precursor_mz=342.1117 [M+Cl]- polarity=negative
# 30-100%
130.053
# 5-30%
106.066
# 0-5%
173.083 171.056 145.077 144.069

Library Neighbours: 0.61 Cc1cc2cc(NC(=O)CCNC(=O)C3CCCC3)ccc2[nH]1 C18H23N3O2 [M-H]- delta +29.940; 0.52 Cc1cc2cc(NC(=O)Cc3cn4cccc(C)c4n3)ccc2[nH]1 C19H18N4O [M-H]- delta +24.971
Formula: C17H17N5O
Smiles: Cc1cn(-c2ccc(NC(=O)Nc3ccccc3C)cc2)nn1
Name: DDX3-IN-1
Instrument: Orbitrap ID-X
Collision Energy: NCE 60%
